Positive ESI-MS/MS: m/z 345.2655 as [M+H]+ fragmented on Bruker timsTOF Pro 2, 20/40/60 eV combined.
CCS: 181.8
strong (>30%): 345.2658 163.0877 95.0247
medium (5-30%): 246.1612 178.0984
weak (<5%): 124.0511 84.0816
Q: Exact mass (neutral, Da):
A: 344.2576
Q: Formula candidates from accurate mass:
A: C17H33FN4O2 (-1.5 ppm), C20H32N4O (+1.8 ppm), C20H40S2 (+3.1 ppm), C17H36N4OS (-8.0 ppm); 11 CHNOPSFCl formulas within 10 ppm
Q: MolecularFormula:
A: C20H32N4O
Q: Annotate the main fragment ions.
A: 246.1612 C14H20N3O+; 178.0984 C9H12N3O+; 163.0877 C9H11N2O+; 95.0247 C4H3N2O+; 84.0816 C5H10N+
Q: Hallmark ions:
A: 84.0816 = tetrahydropyridinium (piperidine type)
Q: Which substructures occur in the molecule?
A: amide, tertiary amine, piperidine, pyrazole
Q: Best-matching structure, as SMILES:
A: O=C(c1ccnn1C1CCCC1)N1CCCC(N2CCCCCC2)C1
